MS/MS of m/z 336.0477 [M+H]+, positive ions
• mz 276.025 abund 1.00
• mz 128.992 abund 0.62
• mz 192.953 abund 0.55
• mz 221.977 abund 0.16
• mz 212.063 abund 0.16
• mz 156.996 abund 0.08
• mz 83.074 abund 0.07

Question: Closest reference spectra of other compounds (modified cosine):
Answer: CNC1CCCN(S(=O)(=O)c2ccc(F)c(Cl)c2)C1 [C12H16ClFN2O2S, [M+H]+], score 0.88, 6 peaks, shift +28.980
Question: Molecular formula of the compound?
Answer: C13H15ClFNO4S
Question: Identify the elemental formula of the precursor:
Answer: C13H16ClFNO4S+
Question: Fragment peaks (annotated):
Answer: 276.025 C11H12ClFNO2S+, 192.953 C6H3ClFO2S+, 128.992 C6H3ClF+, 83.074 C5H9N+
Question: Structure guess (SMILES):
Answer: O=C(O)CC1CCCCN1S(=O)(=O)c1cc(F)cc(Cl)c1
Question: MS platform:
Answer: Bruker timsTOF Pro 2
Question: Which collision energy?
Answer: 40 eV
